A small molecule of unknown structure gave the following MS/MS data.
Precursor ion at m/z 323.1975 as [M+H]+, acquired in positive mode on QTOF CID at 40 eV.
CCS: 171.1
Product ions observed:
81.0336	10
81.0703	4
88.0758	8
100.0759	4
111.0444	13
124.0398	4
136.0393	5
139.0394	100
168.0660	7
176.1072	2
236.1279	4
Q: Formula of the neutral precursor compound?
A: C17H26N2O4
Q: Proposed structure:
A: COCc1ccc(C(=O)N2CCC(C)(N3CCOCC3)CC2)o1
